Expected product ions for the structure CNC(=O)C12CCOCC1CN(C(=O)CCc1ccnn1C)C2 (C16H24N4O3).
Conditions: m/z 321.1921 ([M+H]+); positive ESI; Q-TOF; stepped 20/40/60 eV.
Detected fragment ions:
| Ion m/z | I(rel) (%) |
| :--- | :--- |
| 82.066 | 4 |
| 94.066 | 2 |
| 95.061 | 40 |
| 97.065 | 7 |
| 108.081 | 2 |
| 109.076 | 3 |
| 126.092 | 43 |
| 137.071 | 4 |
| 154.087 | 8 |
| 167.118 | 10 |
| 185.129 | 33 |
| 262.155 | 3 |
| 321.193 | 100 |
